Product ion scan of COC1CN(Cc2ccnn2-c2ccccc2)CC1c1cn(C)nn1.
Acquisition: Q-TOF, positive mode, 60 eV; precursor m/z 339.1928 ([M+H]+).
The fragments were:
Big peaks (above 30% of base peak): 130.066 | Mid-size peaks (5-30%): 77.040 [C6H5+]	103.055	117.058	128.056	156.069 [C10H8N2+]	157.077 [C10H9N2+] | Small peaks (below 5%): 90.047	140.050 [C10H6N+]	155.061 [C10H7N2+]
Collision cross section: 177.4
